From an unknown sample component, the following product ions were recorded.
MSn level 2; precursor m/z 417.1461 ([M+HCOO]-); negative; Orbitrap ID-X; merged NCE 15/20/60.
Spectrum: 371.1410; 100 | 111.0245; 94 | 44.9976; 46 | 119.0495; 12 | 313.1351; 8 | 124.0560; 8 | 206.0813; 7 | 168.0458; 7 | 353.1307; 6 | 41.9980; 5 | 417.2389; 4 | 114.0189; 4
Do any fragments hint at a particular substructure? 41.9980 = cyanate. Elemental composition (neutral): C20H21FN2O4. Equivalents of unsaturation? 11. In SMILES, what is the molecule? O=C(COc1ccc(F)cc1)NCC(=O)N1CCOC(c2ccccc2)C1.
